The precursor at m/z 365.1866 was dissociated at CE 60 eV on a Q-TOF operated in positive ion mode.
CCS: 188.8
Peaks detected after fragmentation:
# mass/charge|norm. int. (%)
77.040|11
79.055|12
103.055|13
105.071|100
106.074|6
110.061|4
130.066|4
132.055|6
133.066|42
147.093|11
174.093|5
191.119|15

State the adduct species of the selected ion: [M+H]+
Formula: C22H24N2O3
Compound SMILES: O=C(CC1CCOc2ccccc21)Nc1cccc(N2CCCCC2=O)c1
